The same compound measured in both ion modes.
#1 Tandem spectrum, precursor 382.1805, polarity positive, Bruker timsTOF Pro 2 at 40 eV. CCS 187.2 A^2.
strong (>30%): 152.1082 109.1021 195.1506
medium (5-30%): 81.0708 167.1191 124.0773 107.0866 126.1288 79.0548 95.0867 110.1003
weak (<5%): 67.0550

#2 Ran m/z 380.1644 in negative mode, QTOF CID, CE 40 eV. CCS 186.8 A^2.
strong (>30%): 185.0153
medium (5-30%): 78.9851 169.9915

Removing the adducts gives 381.1732 from 382.1805 as [M+H]+; 381.1717 from 380.1644 as [M-H]-.
Q: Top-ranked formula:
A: C18H27N3O4S
Q: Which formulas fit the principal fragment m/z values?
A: from the [M-H]- precursor, 185.0153 C7H7NO3S-; 169.9915 C6H4NO3S-; 78.9851 CH3O2S-
Q: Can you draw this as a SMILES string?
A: CS(=O)(=O)Nc1ccc(OCCNC(=O)N2CCC3(CCC3)CC2)cc1
